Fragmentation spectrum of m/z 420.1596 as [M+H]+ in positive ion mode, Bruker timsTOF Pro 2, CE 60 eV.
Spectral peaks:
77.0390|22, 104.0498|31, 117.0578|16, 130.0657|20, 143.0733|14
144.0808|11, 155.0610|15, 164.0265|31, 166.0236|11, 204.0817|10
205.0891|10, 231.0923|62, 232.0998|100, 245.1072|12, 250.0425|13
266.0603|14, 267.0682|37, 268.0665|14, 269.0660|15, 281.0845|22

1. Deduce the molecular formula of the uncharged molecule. C23H22ClN5O
2. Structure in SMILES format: CC(C(=O)N(C)Cc1cn(-c2ccccc2)nc1-c1ccc(Cl)cc1)n1ccnc1
